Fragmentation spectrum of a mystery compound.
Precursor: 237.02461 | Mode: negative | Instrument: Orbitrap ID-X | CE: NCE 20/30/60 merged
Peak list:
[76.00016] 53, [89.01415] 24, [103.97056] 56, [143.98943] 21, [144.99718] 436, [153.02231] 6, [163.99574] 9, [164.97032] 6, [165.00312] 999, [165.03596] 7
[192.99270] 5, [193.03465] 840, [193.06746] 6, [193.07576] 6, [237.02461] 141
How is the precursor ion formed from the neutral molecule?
[M-H]-
What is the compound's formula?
C8H9ClF2N2O2
Name:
2-[4-chloro-3-(difluoromethyl)-5-methyl-1H-pyrazol-1-yl]propanoic acid
Proposed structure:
Cc1c(Cl)c(C(F)F)nn1C(C)C(=O)O
